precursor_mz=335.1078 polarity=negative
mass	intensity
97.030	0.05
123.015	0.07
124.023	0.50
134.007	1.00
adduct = [M-H]-
neutral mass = 336.1144
candidate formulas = C24H16O2 (+0.1 ppm), C8H20Cl2F2N8 (-1.6 ppm), C16H20N2O4S (+2.1 ppm), C14H23ClFN2O2P (-5.6 ppm); 78 CHNOPSFCl formulas within 10 ppm
formula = C16H20N2O4S
precursor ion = C16H19N2O4S-
fragments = 134.007 C7H4NS-, 97.030 C5H5O2-
groups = carboxylic acid, amide, methoxy, benzene ring, thiazole
smiles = COCC(C)(CC(=O)O)NC(=O)CCc1nc2ccccc2s1
name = 3-[3-(1,3-benzothiazol-2-yl)propanamido]-4-methoxy-3-methylbutanoic acid
instrument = Bruker timsTOF Pro 2
collision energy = 60 eV
ccs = 186.6
